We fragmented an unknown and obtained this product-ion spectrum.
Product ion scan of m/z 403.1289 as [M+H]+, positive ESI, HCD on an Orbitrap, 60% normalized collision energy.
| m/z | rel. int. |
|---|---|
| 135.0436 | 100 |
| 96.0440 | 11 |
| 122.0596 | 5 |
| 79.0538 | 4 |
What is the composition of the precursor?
C23H19N2O5+
Which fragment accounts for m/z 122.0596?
C7H8NO+
Diagnostic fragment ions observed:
135.0436 = methylenedioxybenzyl or methoxybenzoyl
So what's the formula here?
C23H18N2O5
Hydrogen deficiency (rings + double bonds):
16
Report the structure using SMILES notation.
O=C(CC1(O)C(=O)N(Cc2ccc3c(c2)OCO3)c2ccccc21)c1ccccn1
